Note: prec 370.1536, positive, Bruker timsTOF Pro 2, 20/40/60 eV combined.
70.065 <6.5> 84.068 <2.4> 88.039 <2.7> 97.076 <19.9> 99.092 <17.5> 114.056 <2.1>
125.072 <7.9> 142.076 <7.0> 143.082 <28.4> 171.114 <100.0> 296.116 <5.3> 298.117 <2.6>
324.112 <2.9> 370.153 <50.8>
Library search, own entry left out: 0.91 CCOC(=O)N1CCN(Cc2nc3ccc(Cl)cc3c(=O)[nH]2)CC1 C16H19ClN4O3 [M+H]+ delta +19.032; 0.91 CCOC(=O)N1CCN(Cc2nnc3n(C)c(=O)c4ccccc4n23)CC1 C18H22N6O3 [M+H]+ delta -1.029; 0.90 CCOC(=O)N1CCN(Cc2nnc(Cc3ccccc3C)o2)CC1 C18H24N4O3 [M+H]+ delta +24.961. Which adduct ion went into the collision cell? [M+H]+. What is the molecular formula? C17H24ClN3O4. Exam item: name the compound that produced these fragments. ethyl 4-({[2-(4-chlorophenoxy)ethyl]carbamoyl}methyl)piperazine-1-carboxylate. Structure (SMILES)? c1cc(Cl)ccc1OCCNC(=O)CN1CCN(C(=O)OCC)CC1.
